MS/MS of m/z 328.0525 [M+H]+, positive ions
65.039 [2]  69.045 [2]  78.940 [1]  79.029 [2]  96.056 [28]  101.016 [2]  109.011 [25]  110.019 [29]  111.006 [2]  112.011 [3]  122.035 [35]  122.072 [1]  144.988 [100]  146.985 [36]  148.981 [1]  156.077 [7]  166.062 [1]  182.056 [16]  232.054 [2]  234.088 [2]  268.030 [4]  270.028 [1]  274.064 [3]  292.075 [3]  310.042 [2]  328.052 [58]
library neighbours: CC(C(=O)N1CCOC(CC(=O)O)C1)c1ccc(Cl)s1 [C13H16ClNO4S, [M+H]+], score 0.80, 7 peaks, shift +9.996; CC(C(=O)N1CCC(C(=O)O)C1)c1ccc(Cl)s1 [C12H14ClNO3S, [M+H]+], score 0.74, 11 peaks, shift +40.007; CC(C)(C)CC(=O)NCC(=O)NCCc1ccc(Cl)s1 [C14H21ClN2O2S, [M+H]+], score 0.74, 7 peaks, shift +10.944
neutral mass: 327.0444
formula: C13H14ClN3O3S
fragments: 144.988 C6H6ClS+; 122.035 C5H4N3O+; 110.019 C6H6S+; 109.011 C6H5S+; 96.056 C4H6N3+
smiles: Clc1ccc(C(C)C(=O)Nc2ccn(CC(=O)OC)n2)s1
instrument: Bruker timsTOF Pro 2
collision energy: stepped 20/40/60 eV
ccs: 175.5
